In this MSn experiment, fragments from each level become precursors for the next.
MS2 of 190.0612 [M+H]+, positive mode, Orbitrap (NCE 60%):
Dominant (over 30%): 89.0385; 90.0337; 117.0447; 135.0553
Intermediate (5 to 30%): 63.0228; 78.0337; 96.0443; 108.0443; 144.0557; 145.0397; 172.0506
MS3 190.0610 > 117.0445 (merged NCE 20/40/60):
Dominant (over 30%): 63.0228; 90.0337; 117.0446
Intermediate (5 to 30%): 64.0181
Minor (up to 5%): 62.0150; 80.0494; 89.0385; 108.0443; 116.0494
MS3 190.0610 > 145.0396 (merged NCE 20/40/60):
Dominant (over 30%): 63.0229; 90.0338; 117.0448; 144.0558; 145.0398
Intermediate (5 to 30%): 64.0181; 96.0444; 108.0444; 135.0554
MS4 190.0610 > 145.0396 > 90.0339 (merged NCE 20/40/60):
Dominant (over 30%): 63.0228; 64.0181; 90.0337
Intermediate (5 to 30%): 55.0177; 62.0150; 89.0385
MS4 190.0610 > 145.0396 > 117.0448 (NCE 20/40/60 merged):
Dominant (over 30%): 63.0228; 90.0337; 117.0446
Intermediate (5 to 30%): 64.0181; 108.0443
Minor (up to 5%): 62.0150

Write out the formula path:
C9H8N3O2+ -(CH3NO)-> C8H5N2O+ -(C2HNO)-> C6H4N+
C9H8N3O2+ -(CH3NO)-> C8H5N2O+ -(CO)-> C7H5N2+
FORMULA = C9H7N3O2
SMILES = O=C(O)c1cccnc1-n1cccn1
